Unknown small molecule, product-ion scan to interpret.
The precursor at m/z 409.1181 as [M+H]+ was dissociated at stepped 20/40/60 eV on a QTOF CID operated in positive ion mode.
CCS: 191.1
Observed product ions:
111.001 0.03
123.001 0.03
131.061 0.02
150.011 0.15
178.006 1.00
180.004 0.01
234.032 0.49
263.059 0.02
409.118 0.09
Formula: C20H17ClN6O2
Rdbe: 15
Smiles: CCc1onc(-c2ccccc2Cl)c1C(=O)NCc1nnnn1-c1ccccc1
